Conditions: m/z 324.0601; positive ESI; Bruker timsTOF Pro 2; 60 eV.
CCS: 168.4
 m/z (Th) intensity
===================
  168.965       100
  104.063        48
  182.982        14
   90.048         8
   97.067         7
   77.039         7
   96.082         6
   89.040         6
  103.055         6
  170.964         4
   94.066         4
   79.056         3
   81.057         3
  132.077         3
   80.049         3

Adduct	[M+H-H2O]+
Precursor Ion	C15H19BrNO2+
Diagnostic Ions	77.039 = phenyl
Formula	C15H20BrNO3
Smiles	c1cc(Br)ccc1CCC(=O)NCC1(O)CCOCC1
Name	3-(4-bromophenyl)-N-[(4-hydroxyoxan-4-yl)methyl]propanamide
